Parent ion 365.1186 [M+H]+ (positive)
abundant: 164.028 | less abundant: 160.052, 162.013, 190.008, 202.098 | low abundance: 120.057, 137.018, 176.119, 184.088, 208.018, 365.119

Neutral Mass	364.1106
Formula	C18H16N6OS
Fragments	202.098 C11H12N3O+; 190.008 C8H4N3OS+; 164.028 C7H6N3S+; 162.013 C7H4N3S+; 160.052 C8H6N3O+
Smiles	CCCn1c(NC(=O)c2csc(-c3ncccn3)n2)nc2ccccc21
Name	N-(1-propyl-1H-1,3-benzodiazol-2-yl)-2-(pyrimidin-2-yl)-1,3-thiazole-4-carboxamide
Instrument	Bruker timsTOF Pro 2
Collision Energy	40 eV
Ccs	183.6
